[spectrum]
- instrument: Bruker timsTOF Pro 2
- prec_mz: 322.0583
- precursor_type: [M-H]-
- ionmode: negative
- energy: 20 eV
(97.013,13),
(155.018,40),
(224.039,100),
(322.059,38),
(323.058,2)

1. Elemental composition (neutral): C15H17NO3S2
2. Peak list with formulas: 224.039 C10H10NO3S-; 155.018 C7H7O2S-; 97.013 C5H5S-
3. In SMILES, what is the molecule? Cc1ccc(C(=O)NC(C)c2ccc(S(C)(=O)=O)cc2)s1
